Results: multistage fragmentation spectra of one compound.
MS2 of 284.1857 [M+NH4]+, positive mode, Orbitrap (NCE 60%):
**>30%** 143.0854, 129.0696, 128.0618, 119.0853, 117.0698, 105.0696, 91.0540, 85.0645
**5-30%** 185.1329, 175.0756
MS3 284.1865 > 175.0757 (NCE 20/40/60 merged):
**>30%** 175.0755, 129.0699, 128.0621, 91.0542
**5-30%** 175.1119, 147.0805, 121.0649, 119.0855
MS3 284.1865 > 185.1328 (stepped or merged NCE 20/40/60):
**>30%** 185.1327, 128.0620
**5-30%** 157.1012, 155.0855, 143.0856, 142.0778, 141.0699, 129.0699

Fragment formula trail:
C15H26NO4+ -(C4H15NO2)-> C11H11O2+
C15H26NO4+ -(CH9NO4)-> C14H17+
- Give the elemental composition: C15H22O4
- Structural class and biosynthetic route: Terpenoids / Sesquiterpenoids / Germacrane sesquiterpenoids
- So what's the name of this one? britannilactone
- In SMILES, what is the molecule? C=C1C(=O)OC2CC(C)=C(C(C)CCCO)C(O)C12
- Genus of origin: Pentanema
